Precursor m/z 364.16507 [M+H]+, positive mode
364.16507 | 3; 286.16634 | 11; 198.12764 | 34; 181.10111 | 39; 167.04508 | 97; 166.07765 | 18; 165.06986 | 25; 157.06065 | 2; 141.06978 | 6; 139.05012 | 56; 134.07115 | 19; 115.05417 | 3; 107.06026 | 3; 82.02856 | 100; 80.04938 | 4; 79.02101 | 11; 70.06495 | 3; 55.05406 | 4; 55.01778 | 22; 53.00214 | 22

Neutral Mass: 363.1583
Candidate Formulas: C21H21N3O3 (-1.4 ppm), C12H27ClFN3O6 (+1.5 ppm), C11H22ClF4N7 (+4.6 ppm); 32 CHNOPSFCl formulas within 5 ppm
Formula: C21H21N3O3
Rdbe: 13
Smiles: Cn1c(=O)ccn(CC(=O)N2CCCC2c2cccc3ccccc23)c1=O
Instrument: Orbitrap ID-X, MSn scans merged into one pseudo-MS2
Collision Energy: merged NCE 20/30/40/60
